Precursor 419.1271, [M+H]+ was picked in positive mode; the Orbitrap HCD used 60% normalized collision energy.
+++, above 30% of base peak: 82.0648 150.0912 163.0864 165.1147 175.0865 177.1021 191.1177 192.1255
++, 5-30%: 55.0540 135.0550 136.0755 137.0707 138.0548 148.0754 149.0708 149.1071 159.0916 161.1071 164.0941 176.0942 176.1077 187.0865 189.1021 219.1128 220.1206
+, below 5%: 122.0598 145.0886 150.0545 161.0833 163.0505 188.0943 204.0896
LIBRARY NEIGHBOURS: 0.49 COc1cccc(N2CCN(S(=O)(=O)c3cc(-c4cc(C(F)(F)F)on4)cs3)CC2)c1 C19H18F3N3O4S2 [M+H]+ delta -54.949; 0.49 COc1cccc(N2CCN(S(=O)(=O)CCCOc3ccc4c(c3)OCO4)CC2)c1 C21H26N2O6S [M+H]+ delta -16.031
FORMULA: C20H22N2O6S
SMILES: COc1cc(NS(=O)(=O)c2ccc3c(c2)OCCO3)ccc1N1CCCCC1=O
